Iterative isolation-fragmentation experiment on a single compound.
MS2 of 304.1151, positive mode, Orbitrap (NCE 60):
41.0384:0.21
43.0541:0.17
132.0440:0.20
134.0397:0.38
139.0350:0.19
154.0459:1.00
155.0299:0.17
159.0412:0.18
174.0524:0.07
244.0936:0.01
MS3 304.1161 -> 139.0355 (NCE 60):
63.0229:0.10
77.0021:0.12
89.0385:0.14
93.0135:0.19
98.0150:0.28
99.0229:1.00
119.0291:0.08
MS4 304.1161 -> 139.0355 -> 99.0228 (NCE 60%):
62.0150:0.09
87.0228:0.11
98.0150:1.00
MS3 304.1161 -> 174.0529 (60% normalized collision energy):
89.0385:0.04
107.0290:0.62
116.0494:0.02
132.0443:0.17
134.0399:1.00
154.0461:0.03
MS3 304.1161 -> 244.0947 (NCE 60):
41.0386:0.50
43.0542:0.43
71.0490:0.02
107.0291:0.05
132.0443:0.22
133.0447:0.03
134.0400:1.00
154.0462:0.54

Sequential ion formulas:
C14H17F3NO3+ -(C6H12FNO3)-> C8H5F2+ -(F2H2)-> C8H3+
C14H17F3NO3+ -(C6H10O3)-> C8H7F3N+
C14H17F3NO3+ -(C2H4O2)-> C12H13F3NO+
Precursor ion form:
[M+H]+
Formula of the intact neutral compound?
C14H16F3NO3
Tentative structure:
COC(C(=O)NC1CC(O)C1)c1ccccc1C(F)(F)F
